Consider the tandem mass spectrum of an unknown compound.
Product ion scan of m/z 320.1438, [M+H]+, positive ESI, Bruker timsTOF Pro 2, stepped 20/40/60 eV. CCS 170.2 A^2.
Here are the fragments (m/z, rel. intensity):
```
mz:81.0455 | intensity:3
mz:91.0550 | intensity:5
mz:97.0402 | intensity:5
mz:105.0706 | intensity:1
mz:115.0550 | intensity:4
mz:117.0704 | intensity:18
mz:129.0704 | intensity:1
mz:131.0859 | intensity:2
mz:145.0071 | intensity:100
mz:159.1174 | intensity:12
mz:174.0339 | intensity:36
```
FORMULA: C16H21N3O2S
NAME: 4-[(2,2-dimethyl-3-phenylpyrrolidin-1-yl)sulfonyl]-1-methyl-1H-pyrazole
SMILES: Cn1cc(S(=O)(=O)N2CCC(c3ccccc3)C2(C)C)cn1
